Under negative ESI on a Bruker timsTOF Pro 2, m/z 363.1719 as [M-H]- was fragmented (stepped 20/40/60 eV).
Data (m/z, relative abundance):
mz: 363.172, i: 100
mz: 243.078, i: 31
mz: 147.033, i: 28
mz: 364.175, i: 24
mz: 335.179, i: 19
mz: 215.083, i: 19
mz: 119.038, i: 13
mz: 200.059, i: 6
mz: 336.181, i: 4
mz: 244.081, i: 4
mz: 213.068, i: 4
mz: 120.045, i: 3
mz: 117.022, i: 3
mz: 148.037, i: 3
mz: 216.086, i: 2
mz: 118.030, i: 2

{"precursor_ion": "C22H23N2O3-", "neutral_losses": "CO (carbon monoxide) to 335.179", "formula": "C22H24N2O3", "rdbe": "12", "groups": "amide, lactam, benzene ring, pyrrolidine", "smiles": "CCC(c1ccccc1)C1CCCN1C(=O)c1ccc2c(c1)NC(=O)CO2"}
